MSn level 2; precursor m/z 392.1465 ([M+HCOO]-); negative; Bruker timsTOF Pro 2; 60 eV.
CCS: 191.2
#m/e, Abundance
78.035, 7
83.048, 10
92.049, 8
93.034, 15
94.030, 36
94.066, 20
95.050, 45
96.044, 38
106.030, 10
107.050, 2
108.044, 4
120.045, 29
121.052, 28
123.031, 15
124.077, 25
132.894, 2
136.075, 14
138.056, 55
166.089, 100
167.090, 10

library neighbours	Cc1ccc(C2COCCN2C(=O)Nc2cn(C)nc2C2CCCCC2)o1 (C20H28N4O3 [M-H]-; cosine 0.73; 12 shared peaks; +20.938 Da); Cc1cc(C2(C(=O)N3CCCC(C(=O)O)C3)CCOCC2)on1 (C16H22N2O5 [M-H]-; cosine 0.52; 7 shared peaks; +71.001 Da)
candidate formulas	C17H21N3O5 (+0.5 ppm), C20H26ClNS (+2.4 ppm), C18H22FN3OS (+4.4 ppm), C10H18FN9O4 (+5.0 ppm); 61 CHNOPSFCl formulas within 10 ppm
formula	C17H21N3O5
smiles	Cc1ccc(C2COCCN2C(=O)NCCNC(=O)c2ccco2)o1
